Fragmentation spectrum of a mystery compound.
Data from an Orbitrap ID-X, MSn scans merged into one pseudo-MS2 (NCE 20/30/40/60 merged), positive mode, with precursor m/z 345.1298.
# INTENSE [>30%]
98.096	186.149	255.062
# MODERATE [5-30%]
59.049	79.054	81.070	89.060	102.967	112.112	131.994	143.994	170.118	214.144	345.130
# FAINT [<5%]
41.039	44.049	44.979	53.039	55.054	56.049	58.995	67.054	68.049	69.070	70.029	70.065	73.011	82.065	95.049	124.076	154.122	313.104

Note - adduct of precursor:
[M+H]+
What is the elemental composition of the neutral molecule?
C15H24N2O3S2
Identify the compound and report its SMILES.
COCC(OC)C(=O)N1CCC(CSc2nc(C)cs2)CC1
